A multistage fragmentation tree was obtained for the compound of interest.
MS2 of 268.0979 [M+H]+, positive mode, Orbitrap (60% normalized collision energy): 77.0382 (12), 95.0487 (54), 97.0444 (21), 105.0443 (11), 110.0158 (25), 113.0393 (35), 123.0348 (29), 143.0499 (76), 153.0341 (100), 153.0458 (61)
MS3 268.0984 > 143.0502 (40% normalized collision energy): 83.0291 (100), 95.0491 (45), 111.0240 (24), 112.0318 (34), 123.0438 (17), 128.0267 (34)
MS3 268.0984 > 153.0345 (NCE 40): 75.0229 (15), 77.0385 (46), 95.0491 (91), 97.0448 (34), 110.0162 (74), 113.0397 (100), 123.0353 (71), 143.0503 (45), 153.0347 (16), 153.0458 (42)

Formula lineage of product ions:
C13H15FNO4+ -(C5H9NO2)-> C8H6FO2+
Question: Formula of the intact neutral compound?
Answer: C13H14FNO4
Question: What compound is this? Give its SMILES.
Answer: COc1cc(C(=O)N2CCC(C(=O)O)C2)ccc1F
